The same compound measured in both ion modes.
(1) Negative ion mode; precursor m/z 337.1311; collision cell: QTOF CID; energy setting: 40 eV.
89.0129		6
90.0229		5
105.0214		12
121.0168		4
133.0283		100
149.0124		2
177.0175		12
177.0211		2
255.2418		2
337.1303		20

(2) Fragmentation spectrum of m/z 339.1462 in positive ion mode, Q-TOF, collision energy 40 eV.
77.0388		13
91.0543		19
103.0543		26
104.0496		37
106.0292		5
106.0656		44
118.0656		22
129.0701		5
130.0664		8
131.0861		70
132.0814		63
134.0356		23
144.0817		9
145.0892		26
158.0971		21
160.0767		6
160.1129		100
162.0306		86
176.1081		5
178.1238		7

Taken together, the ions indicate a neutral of 338.1384 from 337.1311 as [M-H]-; 338.1389 from 339.1462 as [M+H]+.
Neutral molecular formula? C18H18N4O3
Write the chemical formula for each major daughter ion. from the [M+H]+ precursor, 162.0306 C7H4N3O2+; 160.1129 C11H14N+; 132.0814 C9H10N+; 131.0861 C10H11+; 106.0656 C7H8N+
Resolved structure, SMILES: O=C(OCC1CCN(c2ccccc2)C1)c1ccc2n[nH]c(=O)n2c1
